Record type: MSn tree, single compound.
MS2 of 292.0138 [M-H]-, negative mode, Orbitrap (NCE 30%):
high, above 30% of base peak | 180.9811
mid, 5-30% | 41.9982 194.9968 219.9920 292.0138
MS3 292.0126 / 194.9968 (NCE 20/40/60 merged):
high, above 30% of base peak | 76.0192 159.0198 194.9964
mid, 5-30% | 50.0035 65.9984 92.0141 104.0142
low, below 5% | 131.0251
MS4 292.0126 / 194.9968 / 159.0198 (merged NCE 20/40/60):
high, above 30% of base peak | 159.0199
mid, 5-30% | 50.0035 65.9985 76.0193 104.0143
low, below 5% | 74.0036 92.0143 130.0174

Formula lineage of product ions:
C12H7ClN3O4-, minus C4H3NO2 gives C8H4ClN2O2-, minus ClH gives C8H3N2O2-
1. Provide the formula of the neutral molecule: C12H8ClN3O4
2. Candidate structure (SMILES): O=C1CCC(N2C(=O)c3ccnc(Cl)c3C2=O)C(=O)N1
